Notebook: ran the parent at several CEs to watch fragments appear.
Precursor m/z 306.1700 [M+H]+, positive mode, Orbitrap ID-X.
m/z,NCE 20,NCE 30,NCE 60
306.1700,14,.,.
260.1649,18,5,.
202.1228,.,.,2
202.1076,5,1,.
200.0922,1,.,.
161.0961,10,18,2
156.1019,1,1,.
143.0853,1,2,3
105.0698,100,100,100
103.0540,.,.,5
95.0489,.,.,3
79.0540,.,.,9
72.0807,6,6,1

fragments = 260.1649 C16H22NO2+, 161.0961 C11H13O+, 105.0698 C8H9+
formula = C17H23NO4
smiles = CCCN(Cc1ccc(C)cc1)C(=O)C1CCC(C(=O)O)O1
